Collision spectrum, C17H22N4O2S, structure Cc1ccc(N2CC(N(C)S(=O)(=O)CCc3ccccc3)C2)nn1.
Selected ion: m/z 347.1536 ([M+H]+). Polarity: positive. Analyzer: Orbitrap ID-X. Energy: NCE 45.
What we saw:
57.057 7
83.060 2
95.060 2
105.069 42
122.071 100
134.071 25
135.079 13
136.086 2
148.086 16
177.113 4
179.129 3
347.153 2
